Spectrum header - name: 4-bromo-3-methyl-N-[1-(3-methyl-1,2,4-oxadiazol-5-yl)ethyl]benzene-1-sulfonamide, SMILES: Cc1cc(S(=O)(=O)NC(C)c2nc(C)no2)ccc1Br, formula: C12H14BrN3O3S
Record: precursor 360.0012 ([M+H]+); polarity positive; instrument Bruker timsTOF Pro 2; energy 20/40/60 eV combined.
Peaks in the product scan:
{"mz": 85.040, "i": 119} <C3H5N2O+>
{"mz": 89.039, "i": 360} <C7H5+>
{"mz": 90.047, "i": 695} <C7H6+>
{"mz": 168.965, "i": 1000} <C7H6Br+>
{"mz": 196.971, "i": 119}
{"mz": 232.927, "i": 460} <C7H6BrO2S+>
{"mz": 275.969, "i": 528} <C9H11BrNO2S+>
{"mz": 360.000, "i": 91} <C12H15BrN3O3S+>
CCS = 172.9
